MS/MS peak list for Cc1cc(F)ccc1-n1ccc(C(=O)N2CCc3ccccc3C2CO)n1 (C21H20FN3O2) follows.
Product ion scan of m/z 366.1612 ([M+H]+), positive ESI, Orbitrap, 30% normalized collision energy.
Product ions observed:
s above 30% of base peak	221.0723
m 5-30%	146.0964 [C10H12N+], 203.0617 [C11H8FN2O+], 348.1512 [C21H19FN3O+]
w below 5%	119.0853 [C9H11+], 129.0698 [C10H9+], 180.1184
